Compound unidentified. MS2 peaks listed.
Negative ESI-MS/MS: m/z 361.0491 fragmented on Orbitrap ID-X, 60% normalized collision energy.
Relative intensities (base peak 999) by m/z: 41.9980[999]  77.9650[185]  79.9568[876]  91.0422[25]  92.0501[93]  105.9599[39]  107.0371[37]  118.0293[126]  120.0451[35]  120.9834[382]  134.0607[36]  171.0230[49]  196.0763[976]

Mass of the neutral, [M-H]- basis: 361.0491 + 1.0073 = 362.0564 Da
A 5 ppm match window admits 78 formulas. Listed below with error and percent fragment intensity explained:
C11H15ClN6O4S -0.1 ppm, 100%
C10H15N6O5PS +0.4 ppm, 100%
C14H16F2N2O3S2 -1.8 ppm, 100%
C16H14N2O6S -2.4 ppm, 100%
Candidate C16H14N2O6S preferred (-2.4 ppm, RDBE 11); candidates such as C11H15ClN6O4S achieve the same coverage only with more heteroatom kinds.
Sub-formulas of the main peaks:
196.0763 C13H10NO-, loss of C3H3NO5S
120.9834 C2H3NO3S-, loss of C14H10NO3
79.9568 O3S-, loss of C16H13N2O3
77.9650 NO2S-, loss of C16H13NO4
41.9980 CNO-, loss of C15H13NO5S; cyanate
Interpreted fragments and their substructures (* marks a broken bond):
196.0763 *c1ccc(NC(=O)c2ccccc2*)cc1
120.9834 *S(=O)(=O)NC(C)=O
77.9650 *NS(*)(=O)=O
Name: Phthalylsulfacetamide; Formula: C16H14N2O6S; SMILES: CC(=O)NS(=O)(=O)c1ccc(NC(=O)c2ccccc2C(=O)O)cc1
Which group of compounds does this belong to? Benzenoids > Benzene and substituted derivatives > Anilides
